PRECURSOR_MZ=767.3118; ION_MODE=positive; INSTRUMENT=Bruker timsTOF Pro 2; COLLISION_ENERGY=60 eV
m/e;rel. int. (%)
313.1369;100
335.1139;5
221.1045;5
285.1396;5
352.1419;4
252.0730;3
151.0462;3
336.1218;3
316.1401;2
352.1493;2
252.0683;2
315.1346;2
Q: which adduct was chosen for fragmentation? [2M+Na]+. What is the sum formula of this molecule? C19H24N4O2S. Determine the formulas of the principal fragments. 313.1369 C18H21N2OS+. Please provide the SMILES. CC(C)C(Sc1nc2c(n1-c1ccccc1)CCCC2)C(=O)NC(N)=O.
